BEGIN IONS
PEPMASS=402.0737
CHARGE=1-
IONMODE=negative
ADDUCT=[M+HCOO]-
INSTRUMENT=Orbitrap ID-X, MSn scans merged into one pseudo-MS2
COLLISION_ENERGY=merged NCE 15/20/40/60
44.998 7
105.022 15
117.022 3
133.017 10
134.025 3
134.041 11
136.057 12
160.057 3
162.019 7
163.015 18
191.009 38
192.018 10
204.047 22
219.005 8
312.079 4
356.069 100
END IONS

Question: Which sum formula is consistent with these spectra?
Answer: C17H12FN3O5
Question: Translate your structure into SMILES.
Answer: [O-][N+](=O)c1ccc2c(c1)oc(=O)n2CC(=O)N1CCc2ccc(F)cc21
